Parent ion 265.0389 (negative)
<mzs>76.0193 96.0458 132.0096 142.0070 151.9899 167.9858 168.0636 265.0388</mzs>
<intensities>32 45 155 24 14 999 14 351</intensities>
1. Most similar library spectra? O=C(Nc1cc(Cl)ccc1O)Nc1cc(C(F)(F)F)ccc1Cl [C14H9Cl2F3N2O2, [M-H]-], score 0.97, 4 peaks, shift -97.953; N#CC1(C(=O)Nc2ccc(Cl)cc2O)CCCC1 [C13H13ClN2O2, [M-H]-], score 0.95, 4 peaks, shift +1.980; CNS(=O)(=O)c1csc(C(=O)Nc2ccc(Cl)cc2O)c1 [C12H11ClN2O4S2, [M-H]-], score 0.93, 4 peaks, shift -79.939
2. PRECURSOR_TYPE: [M-H]-
3. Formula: C12H11ClN2O3
4. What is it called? N-(4-chloro-2-hydroxyphenyl)-2,4-dimethyl-1,3-oxazole-5-carboxamide
5. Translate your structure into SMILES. Cc1nc(C)c(C(=O)Nc2ccc(Cl)cc2O)o1
6. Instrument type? Bruker timsTOF Pro 2
7. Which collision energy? stepped 20/40/60 eV
8. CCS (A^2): 160.0
